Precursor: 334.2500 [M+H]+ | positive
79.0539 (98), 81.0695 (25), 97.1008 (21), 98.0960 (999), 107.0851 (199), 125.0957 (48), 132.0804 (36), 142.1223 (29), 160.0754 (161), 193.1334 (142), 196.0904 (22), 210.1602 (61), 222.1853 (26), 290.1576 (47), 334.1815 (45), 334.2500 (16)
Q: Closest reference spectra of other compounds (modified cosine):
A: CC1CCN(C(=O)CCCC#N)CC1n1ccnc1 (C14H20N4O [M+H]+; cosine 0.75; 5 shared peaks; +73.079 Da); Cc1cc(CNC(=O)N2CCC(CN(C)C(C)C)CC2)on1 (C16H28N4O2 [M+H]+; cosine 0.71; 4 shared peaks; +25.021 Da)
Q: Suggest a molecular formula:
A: C19H31N3O2
Q: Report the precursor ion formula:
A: C19H32N3O2+
Q: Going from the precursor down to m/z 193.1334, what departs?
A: C8H15NO
Q: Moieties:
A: amide
Q: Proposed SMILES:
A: CC(C)c1noc(C2(NC(=O)CCC3CCCC3)CCCCC2)n1
Q: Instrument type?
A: Orbitrap ID-X
Q: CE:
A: 30% (normalized)
